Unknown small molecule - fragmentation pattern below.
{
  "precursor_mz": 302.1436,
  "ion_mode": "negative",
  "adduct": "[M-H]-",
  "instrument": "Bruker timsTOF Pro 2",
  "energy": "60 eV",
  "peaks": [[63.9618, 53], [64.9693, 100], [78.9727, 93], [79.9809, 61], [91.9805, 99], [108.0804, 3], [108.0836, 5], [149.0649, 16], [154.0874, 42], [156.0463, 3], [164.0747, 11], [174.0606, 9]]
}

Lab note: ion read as [M-H]-, so M = 302.1436 + 1.0073 = 303.1509 Da.
Even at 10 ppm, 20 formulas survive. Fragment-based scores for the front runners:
C12H19F2N5O2 +0.6 ppm, 17%
C14H25NO4S +1.5 ppm, 99%
C12H24F3NO2S +9.5 ppm, 90%
Formula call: C14H25NO4S | +1.5 ppm | RDBE 3
Product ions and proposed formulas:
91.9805 CH2NO2S-, loss of C13H22O2
79.9809 H2NO2S-, loss of C14H22O2
78.9727 HNO2S-, loss of C14H23O2
64.9693 HO2S-, loss of C14H23NO2
63.9618 O2S-, loss of C14H24NO2
Correct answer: CC(C)(C)CCS(=O)(=O)N1CCC2(C(=O)O)CCCC12 with formula C14H25NO4S
